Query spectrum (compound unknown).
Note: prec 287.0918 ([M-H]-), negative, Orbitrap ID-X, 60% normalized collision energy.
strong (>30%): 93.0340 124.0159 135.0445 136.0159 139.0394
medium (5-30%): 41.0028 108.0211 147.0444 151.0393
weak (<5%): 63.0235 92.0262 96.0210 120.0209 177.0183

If [M-H]- is correct, the neutral compound is 287.0918 + 1.0073 = 288.0991 Da.
Searched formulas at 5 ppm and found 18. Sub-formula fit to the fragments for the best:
C10H17N4O4P +1.2 ppm, 100%
C14H18F2O2S -1.7 ppm, 100%
C16H16O5 -2.4 ppm, 100%
C9H13FN6O4 +2.9 ppm, 100%
Candidate C16H16O5 preferred (-2.4 ppm, RDBE 9); candidates such as C10H17N4O4P achieve the same coverage only with more heteroatom kinds.
Interpretation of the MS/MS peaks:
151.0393 C8H7O3-, loss of C8H8O2
147.0444 C9H7O2-, loss of C7H8O3
139.0394 C7H7O3-, loss of C9H8O2
136.0159 C7H4O3-, loss of C9H11O2
135.0445 C8H7O2-, loss of C8H8O3
124.0159 C6H4O3-, loss of C10H11O2
108.0211 C6H4O2-, loss of C10H11O3
93.0340 C6H5O-, loss of C10H10O4
41.0028 C2HO-, loss of C14H14O4
State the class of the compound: Phenylpropanoids and polyketides / Linear 1,3-diarylpropanoids
Organisms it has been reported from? Dracaena cochinchinensis
Here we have Loureirin D, C16H16O5, whose SMILES is COc1cc(O)cc(O)c1CCC(=O)c1ccc(O)cc1.
A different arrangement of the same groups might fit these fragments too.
